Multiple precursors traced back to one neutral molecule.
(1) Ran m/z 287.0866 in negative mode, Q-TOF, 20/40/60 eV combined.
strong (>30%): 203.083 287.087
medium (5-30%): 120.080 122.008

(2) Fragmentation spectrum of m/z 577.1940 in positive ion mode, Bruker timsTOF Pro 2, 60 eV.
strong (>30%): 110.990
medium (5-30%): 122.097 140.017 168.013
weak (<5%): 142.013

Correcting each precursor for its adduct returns 288.0939 from 287.0866 as [M-H]-, 288.0934 from 577.1940 as [2M+H]+.
{"formula": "C15H16N2O2S", "fragments": "from the [2M+H]+ precursor, 168.013 C7H6NO2S+; 140.017 C6H6NOS+; 122.097 C8H12N+; 110.990 C5H3OS+", "smiles": "Cc1cccc(C)c1NC(=O)CNC(=O)c1cccs1"}
